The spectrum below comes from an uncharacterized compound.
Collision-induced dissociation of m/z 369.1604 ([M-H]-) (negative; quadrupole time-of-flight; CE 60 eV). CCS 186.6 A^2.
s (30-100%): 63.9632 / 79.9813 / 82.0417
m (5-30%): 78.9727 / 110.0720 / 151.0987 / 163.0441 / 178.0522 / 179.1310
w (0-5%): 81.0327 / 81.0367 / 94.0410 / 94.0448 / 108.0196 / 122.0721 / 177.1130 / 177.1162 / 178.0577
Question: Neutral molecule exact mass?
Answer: 370.1675
Question: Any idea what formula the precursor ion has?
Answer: C16H25N4O4S-
Question: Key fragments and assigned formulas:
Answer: 179.1310 C9H15N4-; 163.0441 C6H11O3S-; 151.0987 C7H11N4-; 110.0720 C5H8N3-; 82.0417 C3H4N3-; 79.9813 H2NO2S-; 78.9727 HNO2S-; 63.9632 O2S-
Question: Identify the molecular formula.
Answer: C16H26N4O4S
Question: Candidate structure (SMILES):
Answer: C(CS(=O)(=O)NC1CCCN(c2ccnn2CC)C1=O)C1CCCO1
